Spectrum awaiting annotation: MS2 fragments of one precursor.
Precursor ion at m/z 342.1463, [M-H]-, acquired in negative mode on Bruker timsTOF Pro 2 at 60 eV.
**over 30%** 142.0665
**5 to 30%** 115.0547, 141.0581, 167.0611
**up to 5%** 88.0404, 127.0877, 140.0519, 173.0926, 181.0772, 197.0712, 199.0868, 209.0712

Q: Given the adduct [M-H]-, what is the neutral mass? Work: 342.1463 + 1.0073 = 343.1536 Da.
Candidates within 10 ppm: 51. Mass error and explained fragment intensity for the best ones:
C11H21N9O2S -0.9 ppm, 97%
C18H21N3O4 +1.1 ppm, 100%
C19H17N7 -2.8 ppm, 97%
C16H26NO5P -3.7 ppm, 96%
C16H18FN7O -6.1 ppm, 99%
Second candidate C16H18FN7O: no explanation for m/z 173.0926. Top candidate C18H21N3O4: C7H13N2O3-.
In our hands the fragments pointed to C18H21N3O4: +1.1 ppm, RDBE 10.
Assigned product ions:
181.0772 C12H9N2-, loss of C6H11NO4
167.0611 C11H7N2-, loss of C7H13NO4
142.0665 C10H8N-, loss of C8H12N2O4
141.0581 C10H7N-, loss of C8H13N2O4
Fragment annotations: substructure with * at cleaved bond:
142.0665 *c1ccc(-c2ccccc2)[nH]1
141.0581 *c1ccc(-c2ccccc2)[nH]1
The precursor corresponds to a C18H21N3O4 species with structure CN(CC(=O)O)C1CN(C(=O)c2ccc(-c3ccccc3)[nH]2)CC1O.
